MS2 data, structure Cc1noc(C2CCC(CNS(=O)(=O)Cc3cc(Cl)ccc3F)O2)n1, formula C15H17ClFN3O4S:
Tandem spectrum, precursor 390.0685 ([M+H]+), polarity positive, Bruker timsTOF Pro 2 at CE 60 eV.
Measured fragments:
Major: [143.0063 [C7H5ClF+]]
Moderate: [107.0294 [C7H4F+], 108.0371 [C7H5F+]]
Minor: [116.9907]
CCS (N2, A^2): 180.2
